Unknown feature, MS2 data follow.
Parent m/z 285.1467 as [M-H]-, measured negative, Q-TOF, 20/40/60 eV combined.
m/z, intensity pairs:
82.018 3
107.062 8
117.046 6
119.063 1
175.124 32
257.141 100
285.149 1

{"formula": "C14H18N6O", "groups": "amide, aniline nitrogen, benzene ring, piperidine", "smiles": "O=C(Cn1cnnn1)Nc1ccccc1N1CCCCC1"}
